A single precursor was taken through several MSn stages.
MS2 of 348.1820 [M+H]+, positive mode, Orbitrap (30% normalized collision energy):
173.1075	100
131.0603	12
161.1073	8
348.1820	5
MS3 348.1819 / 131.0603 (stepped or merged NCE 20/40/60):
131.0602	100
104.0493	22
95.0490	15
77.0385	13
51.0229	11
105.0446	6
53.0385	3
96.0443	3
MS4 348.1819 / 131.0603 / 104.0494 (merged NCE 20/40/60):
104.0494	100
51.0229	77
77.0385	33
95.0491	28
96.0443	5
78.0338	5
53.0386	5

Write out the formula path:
C20H22N5O+, minus C12H15N3O gives C8H7N2+, minus CHN gives C7H6N+
Predicted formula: C20H21N5O
Structure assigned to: 1-METHYL-N-{[1-(PROPAN-2-YL)-1H-1,3-BENZODIAZOL-5-YL]METHYL}-1H-INDAZOLE-3-CARBOXAMIDE
2D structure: CC(C)n1cnc2cc(CNC(=O)c3nn(C)c4ccccc34)ccc21
